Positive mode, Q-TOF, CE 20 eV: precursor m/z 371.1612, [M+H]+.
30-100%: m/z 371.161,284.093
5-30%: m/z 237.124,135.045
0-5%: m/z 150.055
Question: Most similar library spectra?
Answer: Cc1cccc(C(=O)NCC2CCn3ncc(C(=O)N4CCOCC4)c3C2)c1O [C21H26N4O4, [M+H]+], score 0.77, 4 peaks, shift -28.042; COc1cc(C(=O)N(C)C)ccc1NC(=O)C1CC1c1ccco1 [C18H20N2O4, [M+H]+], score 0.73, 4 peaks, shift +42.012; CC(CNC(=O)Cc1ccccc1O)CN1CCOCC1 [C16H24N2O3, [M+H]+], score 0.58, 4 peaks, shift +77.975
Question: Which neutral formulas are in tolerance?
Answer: C13H20ClFN10 (-1.5 ppm), C20H22N2O5 (+2.8 ppm), C11H27N6O4PS (-3.5 ppm), C19H23N4O2P (-5.2 ppm), C17H26N2O5S (-6.3 ppm); 84 CHNOPSFCl formulas within 10 ppm
Question: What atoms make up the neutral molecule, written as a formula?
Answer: C20H22N2O5
Question: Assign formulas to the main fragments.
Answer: 284.093 C16H14NO4+; 237.124 C12H17N2O3+; 135.045 C8H7O2+
Question: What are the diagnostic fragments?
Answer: 135.045 = methylenedioxybenzyl or methoxybenzoyl
Question: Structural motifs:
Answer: amide, methoxy, benzene ring, morpholine, furan
Question: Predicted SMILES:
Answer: C1CN(C(=O)c2ccc(OC)c(NC(=O)C3CC3c3ccco3)c2)CCO1
